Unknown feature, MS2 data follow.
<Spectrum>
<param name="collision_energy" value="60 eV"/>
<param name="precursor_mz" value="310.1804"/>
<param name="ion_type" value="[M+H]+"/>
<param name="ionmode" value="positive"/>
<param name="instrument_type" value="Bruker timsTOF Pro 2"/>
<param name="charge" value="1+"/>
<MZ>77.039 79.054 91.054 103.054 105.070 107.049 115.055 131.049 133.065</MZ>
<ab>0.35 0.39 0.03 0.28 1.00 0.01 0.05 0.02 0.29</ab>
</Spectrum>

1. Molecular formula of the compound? C20H23NO2
2. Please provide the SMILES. CCOc1cccc(C2CC2NC(=O)c2ccc(C)c(C)c2)c1
